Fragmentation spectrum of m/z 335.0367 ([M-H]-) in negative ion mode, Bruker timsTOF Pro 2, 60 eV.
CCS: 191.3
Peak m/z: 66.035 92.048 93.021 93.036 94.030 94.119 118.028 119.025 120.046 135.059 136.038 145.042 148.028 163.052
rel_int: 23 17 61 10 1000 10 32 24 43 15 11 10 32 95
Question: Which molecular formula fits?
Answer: C16H14Cl2N2O2
Question: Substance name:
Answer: 2-oxo-N-[(1r,3r)-3-(3,4-dichlorophenyl)cyclobutyl]-1,2-dihydropyridine-4-carboxamide
Question: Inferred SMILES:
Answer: O=C(NC1CC(c2ccc(Cl)c(Cl)c2)C1)c1cc[nH]c(=O)c1
